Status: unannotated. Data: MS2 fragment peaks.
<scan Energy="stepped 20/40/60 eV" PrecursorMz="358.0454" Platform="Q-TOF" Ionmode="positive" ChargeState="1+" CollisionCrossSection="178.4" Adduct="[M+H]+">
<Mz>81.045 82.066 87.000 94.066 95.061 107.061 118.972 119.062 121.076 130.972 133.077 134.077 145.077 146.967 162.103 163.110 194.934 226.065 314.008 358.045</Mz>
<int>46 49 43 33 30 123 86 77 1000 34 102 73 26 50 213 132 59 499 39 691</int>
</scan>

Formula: C14H16ClN3O2S2
Smiles: Cc1cc(S(=O)(=O)N2CCC(c3ccncn3)CC2)sc1Cl
